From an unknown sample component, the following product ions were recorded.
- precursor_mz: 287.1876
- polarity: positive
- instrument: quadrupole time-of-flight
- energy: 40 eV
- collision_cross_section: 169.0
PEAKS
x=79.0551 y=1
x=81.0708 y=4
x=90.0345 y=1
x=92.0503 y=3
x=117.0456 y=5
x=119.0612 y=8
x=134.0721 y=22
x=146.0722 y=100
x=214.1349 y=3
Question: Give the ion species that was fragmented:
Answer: [M+H]+
Question: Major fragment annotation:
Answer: 146.0722 C8H8N3+, 134.0721 C7H8N3+, 119.0612 C7H7N2+
Question: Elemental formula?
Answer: C16H22N4O
Question: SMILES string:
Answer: Cc1ccc(C#N)c(NCC2(C(=O)N(C)C)CCCC2)n1
